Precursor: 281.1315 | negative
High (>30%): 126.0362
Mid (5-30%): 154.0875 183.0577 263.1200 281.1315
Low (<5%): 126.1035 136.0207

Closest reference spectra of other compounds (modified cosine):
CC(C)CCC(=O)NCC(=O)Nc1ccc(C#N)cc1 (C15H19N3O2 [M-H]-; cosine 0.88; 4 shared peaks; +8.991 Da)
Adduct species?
[M-H]-
Q: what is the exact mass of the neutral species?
282.1380
Possible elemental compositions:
C7H19FN8OS (+0.4 ppm), C9H23ClN6S (-2.0 ppm), C14H19FN2O3 (+2.9 ppm), C10H18N8S (+4.5 ppm); 25 CHNOPSFCl formulas within 10 ppm
Molecular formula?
C14H19FN2O3
What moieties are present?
amide, phenol, benzene ring, aryl fluoride
What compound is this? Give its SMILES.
CC(C)CCC(=O)NCC(=O)Nc1cc(F)ccc1O
MS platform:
Bruker timsTOF Pro 2
CE:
20 eV
Collision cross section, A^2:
170.9
